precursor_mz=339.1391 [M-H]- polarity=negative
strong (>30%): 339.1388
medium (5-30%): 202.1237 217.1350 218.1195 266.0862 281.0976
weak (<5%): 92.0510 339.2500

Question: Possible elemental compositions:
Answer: C16H24N2O4S (+2.1 ppm), C18H26Cl2N2 (-2.7 ppm), C16H24F4OS (-5.9 ppm), C12H26ClN4O3P (+9.6 ppm); 60 CHNOPSFCl formulas within 10 ppm
Question: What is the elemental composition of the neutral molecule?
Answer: C16H24N2O4S
Question: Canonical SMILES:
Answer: CC(O)CNS(=O)(=O)c1ccc(C(=O)N2CCCCCC2)cc1
Question: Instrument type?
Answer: Bruker timsTOF Pro 2
Question: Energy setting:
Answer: 20/40/60 eV combined
Question: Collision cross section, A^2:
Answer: 186.9
